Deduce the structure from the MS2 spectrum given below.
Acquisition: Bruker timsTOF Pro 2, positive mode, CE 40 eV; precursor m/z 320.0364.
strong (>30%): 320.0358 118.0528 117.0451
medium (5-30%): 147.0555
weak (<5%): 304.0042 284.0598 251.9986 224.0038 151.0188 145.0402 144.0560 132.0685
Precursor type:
[M+H]+
Which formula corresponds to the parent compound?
C15H11Cl2N3O
Output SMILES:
CN(C(=O)c1ccc2nccn2c1)c1cc(Cl)cc(Cl)c1
Best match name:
N-(3,5-dichlorophenyl)-N-methylimidazo[1,2-a]pyridine-6-carboxamide
